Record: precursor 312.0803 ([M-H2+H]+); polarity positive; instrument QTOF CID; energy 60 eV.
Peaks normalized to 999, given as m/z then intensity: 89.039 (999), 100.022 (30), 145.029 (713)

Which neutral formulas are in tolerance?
C16H15N3O2S (+0.6 ppm), C15H17ClFNO3 (+1.8 ppm), C14H14F3N3S (+8.4 ppm); 52 CHNOPSFCl formulas within 10 ppm
Formula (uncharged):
C16H15N3O2S
Going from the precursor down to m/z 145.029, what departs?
C7H9N3S
What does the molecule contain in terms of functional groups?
amide, tertiary amine, benzene ring, furan, thiazole
Enter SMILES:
CN1CCc2nc(NC(=O)c3cc4ccccc4o3)sc2C1
